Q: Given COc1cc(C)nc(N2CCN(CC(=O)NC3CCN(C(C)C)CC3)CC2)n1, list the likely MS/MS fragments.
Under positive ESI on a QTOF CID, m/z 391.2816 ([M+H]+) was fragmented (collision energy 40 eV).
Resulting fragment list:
strong (>30%): 166.0987 [C8H12N3O+] 192.1137 [C10H14N3O+] 221.1410 [C11H17N4O+]
medium (5-30%): 126.1286 [C8H16N+] 140.0827 [C6H10N3O+] 391.2824 [C20H35N6O2+]
weak (<5%): 82.0659 [C5H8N+] 124.1136 [C8H14N+] 190.0986 [C10H12N3O+]
